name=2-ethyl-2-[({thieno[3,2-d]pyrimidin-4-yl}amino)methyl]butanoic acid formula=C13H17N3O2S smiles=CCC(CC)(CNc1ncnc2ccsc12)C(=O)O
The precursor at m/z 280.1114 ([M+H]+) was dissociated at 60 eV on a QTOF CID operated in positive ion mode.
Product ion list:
164.0284 100
135.0017 61
137.0178 56
136.0091 38
110.0064 34
152.0284 18
108.9986 8
190.0445 5
107.9906 5
204.0600 4
98.0063 4
125.0176 4
150.0252 4
124.0091 3
163.0337 3
CCS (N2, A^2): 161.3
